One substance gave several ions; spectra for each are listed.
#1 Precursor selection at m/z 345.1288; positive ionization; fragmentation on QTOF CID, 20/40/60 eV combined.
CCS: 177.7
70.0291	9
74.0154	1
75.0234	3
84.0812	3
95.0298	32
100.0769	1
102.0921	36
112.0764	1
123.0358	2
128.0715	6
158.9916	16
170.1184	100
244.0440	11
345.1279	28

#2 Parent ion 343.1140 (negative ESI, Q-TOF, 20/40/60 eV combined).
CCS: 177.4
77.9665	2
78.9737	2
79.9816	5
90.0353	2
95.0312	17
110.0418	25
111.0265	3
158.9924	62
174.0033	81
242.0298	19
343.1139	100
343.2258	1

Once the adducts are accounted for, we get 344.1215 from 345.1288 as [M+H]+, 344.1213 from 343.1140 as [M-H]-.
1. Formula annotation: C15H21FN2O4S
2. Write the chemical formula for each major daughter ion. from the [M+H]+ precursor, 244.0440 C10H11FNO3S+, 170.1184 C9H16NO2+, 158.9916 C6H4FO2S+, 102.0921 C5H12NO+, 95.0298 C6H4F+
3. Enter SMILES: CC1CN(C(=O)CCCNS(=O)(=O)c2ccc(F)cc2)CCO1
